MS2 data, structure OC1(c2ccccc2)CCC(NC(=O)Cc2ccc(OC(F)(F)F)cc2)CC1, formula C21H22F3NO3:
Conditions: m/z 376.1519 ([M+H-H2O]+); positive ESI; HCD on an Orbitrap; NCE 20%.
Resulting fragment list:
79.0542/0.03 C6H7+|91.0542/0.12 C7H7+|129.0699/0.04 C10H9+|157.1010/1.00 C12H13+|174.1278/0.09 C12H16N+|220.0582/0.13 C9H9F3NO2+|376.1513/0.10 C21H21F3NO2+
